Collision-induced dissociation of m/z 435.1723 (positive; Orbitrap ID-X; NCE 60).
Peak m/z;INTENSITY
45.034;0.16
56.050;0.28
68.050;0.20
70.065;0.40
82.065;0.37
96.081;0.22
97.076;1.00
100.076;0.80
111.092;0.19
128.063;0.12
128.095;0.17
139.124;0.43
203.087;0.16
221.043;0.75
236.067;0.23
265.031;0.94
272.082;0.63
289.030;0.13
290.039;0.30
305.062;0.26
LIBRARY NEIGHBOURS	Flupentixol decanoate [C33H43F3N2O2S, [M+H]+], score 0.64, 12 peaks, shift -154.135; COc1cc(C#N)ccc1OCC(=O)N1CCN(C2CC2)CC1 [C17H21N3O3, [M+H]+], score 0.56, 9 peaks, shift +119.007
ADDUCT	[M+H]+
FORMULA	C23H25F3N2OS
CLASS	1-benzothiopyrans
GROUPS	alcohol, tertiary amine, benzene ring, piperazine, trifluoromethyl
SMILES	OCCN1CCN(CCC=C2c3ccccc3Sc3ccc(C(F)(F)F)cc32)CC1
NAME	Flupenthixol
